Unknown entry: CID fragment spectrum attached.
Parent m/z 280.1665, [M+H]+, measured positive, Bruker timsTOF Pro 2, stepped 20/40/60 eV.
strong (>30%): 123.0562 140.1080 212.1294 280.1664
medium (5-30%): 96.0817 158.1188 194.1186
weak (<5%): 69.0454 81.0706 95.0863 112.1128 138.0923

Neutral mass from [M+H]+: 280.1665 - 1.0073 = 279.1592 Da.
Candidates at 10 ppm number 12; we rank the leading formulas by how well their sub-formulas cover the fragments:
C14H21N3O3 +3.3 ppm, 100%
C12H23F2N3S +4.1 ppm, 44%
C8H22N7O2P +7.0 ppm, 41%
The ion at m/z 140.1080 discriminates the candidates: C14H21N3O3 gives C8H14NO+, while C12H23F2N3S offers no subformula.
Since C14H21N3O3 explains more fragment intensity than any rival, it was chosen (+3.3 ppm, RDBE 6).
Fragment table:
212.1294 C11H18NO3+, loss of C3H4N2
194.1186 C11H16NO2+, loss of C3H6N2O
158.1188 C8H16NO2+, loss of C6H6N2O
140.1080 C8H14NO+, loss of C6H8N2O2
123.0562 C6H7N2O+, loss of C8H15NO2
96.0817 C6H10N+, loss of C8H12N2O3
95.0863 C7H11+, loss of C7H11N3O3
Taken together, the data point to n1cccn1CCC(=O)N1CCCC(CC(=O)O)CC1 (C14H21N3O3).
